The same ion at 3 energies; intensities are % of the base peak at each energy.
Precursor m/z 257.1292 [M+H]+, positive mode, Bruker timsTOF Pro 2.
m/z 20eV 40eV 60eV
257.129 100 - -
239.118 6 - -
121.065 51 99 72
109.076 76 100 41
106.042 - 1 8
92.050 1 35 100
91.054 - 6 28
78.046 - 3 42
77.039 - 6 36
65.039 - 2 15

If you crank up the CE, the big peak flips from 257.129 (C15H17N2O2+) to 92.050 (C6H6N+).
formula	C15H16N2O2
smiles	COc1ccc(CC(=O)Nc2cc(C)ccn2)cc1
